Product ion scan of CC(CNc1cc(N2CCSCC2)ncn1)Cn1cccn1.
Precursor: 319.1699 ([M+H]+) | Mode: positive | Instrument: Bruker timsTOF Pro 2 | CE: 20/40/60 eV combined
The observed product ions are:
m/z 123.090:27|135.067:6 = C6H7N4+|153.030:7|177.114:7 = C9H13N4+|181.055:8 = C7H9N4S+|209.086:32 = C9H13N4S+|251.133:62 = C12H19N4S+|319.170:100 = C15H23N6S+.
CCS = 178.1
